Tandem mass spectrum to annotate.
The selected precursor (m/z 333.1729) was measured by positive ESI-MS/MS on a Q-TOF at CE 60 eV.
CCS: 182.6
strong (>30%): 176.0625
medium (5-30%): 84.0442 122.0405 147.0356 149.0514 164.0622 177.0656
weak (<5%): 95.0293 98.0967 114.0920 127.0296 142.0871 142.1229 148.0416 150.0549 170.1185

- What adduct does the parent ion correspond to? [M+H]+
- Precursor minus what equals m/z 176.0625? C8H15NO2
- Identify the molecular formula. C17H21FN4O2
- Putative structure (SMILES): CC1CN(C(=O)CCNc2ncnc3cccc(F)c23)CC(C)O1
